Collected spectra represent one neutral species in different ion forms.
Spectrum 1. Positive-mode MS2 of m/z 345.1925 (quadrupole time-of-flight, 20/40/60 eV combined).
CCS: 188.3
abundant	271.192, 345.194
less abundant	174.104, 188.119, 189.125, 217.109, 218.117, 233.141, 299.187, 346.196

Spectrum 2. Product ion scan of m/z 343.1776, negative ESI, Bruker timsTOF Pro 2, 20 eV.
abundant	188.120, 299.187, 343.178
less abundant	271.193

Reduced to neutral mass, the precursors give 344.1852 from 345.1925 as [M+H]+; 344.1849 from 343.1776 as [M-H]-.
1. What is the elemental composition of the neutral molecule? C18H24N4O3
2. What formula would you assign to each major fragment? from the [M-H]- precursor, 299.187 C17H23N4O-; 271.193 C16H23N4-; 188.120 C11H14N3-
3. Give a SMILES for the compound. Cc1nn(C)c2nc(C(C)C)cc(C(=O)NC3(C(=O)O)CCCC3)c12
4. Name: 1-[1,3-dimethyl-6-(propan-2-yl)-1H-pyrazolo[3,4-b]pyridine-4-amido]cyclopentane-1-carboxylic acid
